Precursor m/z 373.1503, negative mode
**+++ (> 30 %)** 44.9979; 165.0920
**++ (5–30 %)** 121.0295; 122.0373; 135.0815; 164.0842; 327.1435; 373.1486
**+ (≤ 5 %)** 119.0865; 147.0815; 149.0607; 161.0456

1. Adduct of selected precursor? [M+HCOO]-
2. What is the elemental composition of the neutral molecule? C16H24O7
3. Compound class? Lipids and lipid-like molecules > Prenol lipids > Terpene glycosides
4. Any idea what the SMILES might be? CC(C)c1ccc(CO)cc1OC1OC(CO)C(O)C(O)C1O
5. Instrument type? Orbitrap ID-X, MSn scans merged into one pseudo-MS2
6. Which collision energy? stepped or merged NCE 15/20/40/60
